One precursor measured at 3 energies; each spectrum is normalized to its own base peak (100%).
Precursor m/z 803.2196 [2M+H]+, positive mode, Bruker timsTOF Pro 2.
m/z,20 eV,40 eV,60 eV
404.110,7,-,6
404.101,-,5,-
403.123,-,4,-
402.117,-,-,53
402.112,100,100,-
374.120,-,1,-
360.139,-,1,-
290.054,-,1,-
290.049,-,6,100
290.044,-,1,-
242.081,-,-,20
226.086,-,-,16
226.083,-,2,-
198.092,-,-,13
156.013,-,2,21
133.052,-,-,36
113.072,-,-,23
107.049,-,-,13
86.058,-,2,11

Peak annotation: 290.049 C14H12NO4S+; 198.092 C13H12NO+; 113.072 C5H9N2O+; 107.049 C7H7O+. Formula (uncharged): C19H19N3O5S. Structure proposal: Cc1noc(NS(=O)(=O)c2ccc(NC(=O)COc3ccccc3)cc2)c1C.
